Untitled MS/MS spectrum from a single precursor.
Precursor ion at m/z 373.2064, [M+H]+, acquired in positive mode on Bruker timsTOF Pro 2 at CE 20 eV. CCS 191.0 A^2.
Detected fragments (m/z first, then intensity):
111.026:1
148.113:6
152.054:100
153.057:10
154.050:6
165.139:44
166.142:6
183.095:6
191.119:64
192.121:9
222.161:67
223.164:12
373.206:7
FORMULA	C20H28N4OS
SMILES	Cc1nc2c(s1)C(N(C)C(=O)NC(c1ncccc1C)C(C)C)CCC2
